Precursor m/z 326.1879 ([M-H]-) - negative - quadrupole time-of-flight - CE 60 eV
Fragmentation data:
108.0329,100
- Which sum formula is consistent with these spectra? C19H25N3O2
- Top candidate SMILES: c1(=O)ccc(NC(=O)NC(C)(C)CCc2ccccc2)cn1CC
- Identity: 3-(1-ethyl-6-oxo-1,6-dihydropyridin-3-yl)-1-(2-methyl-4-phenylbutan-2-yl)urea
